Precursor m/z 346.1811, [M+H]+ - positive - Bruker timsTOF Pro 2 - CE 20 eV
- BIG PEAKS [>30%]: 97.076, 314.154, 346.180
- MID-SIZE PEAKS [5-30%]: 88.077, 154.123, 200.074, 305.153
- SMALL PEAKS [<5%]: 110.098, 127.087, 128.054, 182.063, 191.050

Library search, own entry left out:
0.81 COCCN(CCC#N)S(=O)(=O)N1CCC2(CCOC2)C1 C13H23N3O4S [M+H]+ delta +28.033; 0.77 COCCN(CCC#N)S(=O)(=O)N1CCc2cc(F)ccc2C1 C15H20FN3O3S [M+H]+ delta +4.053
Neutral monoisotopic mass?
345.1722
Give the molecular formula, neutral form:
C15H27N3O4S
Which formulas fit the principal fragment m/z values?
314.154 C14H24N3O3S+, 97.076 C5H9N2+, 88.077 C4H10NO+
SMILES:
COCCN(CCC#N)S(=O)(=O)N1CCCC2(CCOCC2)C1
